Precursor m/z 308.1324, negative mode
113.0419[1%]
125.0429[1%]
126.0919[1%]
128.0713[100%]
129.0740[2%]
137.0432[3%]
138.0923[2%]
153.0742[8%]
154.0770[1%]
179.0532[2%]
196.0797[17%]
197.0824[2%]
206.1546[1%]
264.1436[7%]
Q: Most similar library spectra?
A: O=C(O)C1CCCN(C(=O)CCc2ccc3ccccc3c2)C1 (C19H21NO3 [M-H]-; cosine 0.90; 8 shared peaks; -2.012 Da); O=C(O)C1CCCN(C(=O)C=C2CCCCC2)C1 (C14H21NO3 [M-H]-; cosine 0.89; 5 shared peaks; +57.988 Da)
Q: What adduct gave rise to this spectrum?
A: [M-H]-
Q: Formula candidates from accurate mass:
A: C16H23NO3S (-0.6 ppm), C17H16FN5 (+2.3 ppm), C9H20FN7O2S (+4.4 ppm), C16H20FNO4 (+6.6 ppm), C15H26Cl2FN (-9.6 ppm); 27 CHNOPSFCl formulas within 10 ppm
Q: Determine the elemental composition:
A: C16H23NO3S
Q: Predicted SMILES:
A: Cc1cc(CCCC(=O)N2CCC(C)(C(=O)O)C2)c(C)s1
Q: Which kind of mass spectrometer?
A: Bruker timsTOF Pro 2
Q: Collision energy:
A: 40 eV
Q: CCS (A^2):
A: 176.4
